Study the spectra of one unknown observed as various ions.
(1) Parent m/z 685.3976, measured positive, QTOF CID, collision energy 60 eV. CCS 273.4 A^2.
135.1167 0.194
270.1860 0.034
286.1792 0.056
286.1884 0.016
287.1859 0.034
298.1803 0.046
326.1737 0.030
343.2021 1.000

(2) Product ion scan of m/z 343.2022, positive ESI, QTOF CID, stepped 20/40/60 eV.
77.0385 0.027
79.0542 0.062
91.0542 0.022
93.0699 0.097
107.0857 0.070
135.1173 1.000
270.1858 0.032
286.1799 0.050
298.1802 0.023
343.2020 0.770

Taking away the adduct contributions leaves 342.1952 from 685.3976 as [2M+H]+; 342.1949 from 343.2022 as [M+H]+.
Neutral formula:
C20H26N2O3
Fragmentation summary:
from the [M+H]+ precursor, 286.1799 C18H24NO2+, 135.1173 C10H15+, 107.0857 C8H11+, 93.0699 C7H9+, 79.0542 C6H7+
Give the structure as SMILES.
c1(C)cc(OCC(N)=O)ccc1NC(=O)C12CC3CC(CC(C3)C1)C2
